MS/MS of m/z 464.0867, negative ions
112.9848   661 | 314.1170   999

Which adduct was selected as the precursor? [M+Cl]-
Suggest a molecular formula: C21H23N3O3S2
Precursor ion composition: C21H23ClN3O3S2-
Propose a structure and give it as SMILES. CC1=C(c2ccccc2)S(=O)(=O)N=C1N1CCCN(C(=O)Cc2cccs2)CC1
Annotated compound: 1-[4-(4-METHYL-1,1-DIOXIDO-5-PHENYL-3-ISOTHIAZOLYL)-1,4-DIAZEPAN-1-YL]-2-(2-THIENYL)ETHANONE
MS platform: Orbitrap ID-X
CE: NCE 15/20/60 merged
